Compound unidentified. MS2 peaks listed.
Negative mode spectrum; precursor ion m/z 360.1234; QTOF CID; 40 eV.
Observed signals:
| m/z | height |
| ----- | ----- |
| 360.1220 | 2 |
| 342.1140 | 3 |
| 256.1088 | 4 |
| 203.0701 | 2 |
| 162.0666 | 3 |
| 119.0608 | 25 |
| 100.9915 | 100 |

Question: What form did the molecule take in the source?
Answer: [M-H]-
Question: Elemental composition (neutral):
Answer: C17H20ClN5O2
Question: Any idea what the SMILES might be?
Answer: n1cc(C(=O)NC2CC(Cn3cc(Cl)cn3)CC2O)cnc1C1CC1
